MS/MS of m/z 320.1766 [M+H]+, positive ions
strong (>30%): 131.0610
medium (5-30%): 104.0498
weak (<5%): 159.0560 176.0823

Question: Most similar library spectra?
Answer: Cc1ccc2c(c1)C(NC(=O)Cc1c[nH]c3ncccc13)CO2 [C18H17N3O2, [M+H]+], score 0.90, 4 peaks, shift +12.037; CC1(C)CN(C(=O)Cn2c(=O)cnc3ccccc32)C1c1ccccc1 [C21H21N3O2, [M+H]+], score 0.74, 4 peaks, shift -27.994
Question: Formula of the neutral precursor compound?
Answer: C20H21N3O
Question: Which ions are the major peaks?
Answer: 131.0610 C8H7N2+
Question: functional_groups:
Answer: amide; benzene ring; pyridine
Question: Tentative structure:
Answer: CC1(NC(=O)Cc2c[nH]c3ncccc23)CCCc2ccccc21
Question: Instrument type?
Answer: Bruker timsTOF Pro 2
Question: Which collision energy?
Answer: 60 eV
Question: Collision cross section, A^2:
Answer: 183.6
